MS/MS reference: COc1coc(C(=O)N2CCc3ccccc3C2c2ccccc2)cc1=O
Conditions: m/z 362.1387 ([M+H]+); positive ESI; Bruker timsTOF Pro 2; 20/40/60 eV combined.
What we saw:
strong (>30%): 362.1395 [C22H20NO4+] 208.1128 [C15H14N+] 127.0396 [C6H7O3+]
medium (5-30%): 193.0977 182.0458 [C8H8NO4+] 178.0785 [C14H10+] 130.0656 [C9H8N+] 115.0547 [C9H7+] 112.0161 91.0549 [C7H7+]
weak (<5%): 191.0863 [C15H11+] 165.0704 [C13H9+] 103.0550 [C8H7+] 84.0215 [C4H4O2+]
Ion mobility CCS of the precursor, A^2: 185.3
